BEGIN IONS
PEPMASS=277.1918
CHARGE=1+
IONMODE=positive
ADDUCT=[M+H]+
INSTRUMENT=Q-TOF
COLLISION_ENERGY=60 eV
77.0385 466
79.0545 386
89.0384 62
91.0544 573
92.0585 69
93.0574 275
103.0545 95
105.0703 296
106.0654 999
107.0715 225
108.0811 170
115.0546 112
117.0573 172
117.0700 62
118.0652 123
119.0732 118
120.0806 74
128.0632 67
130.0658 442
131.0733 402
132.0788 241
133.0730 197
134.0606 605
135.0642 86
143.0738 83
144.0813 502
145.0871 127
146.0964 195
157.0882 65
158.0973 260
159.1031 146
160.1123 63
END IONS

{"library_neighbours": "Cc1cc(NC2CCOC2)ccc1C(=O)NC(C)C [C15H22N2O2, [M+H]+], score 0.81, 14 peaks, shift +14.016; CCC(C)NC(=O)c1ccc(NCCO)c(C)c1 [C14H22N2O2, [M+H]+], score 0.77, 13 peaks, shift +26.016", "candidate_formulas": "C13H25FN2O3 (-1.4 ppm), C16H24N2O2 (+2.7 ppm), C15H29ClO2 (-3.9 ppm), C9H21FN8O (+8.3 ppm); 8 CHNOPSFCl formulas within 10 ppm", "formula": "C16H24N2O2", "fragments": "144.0813 C10H10N+; 134.0606 C8H8NO+; 106.0654 C7H8N+; 91.0544 C7H7+; 77.0385 C6H5+", "name": "2-methyl-4-[(2-methyloxolan-3-yl)amino]-N-(propan-2-yl)benzamide", "smiles": "Cc1cc(NC2CCOC2C)ccc1C(=O)NC(C)C"}
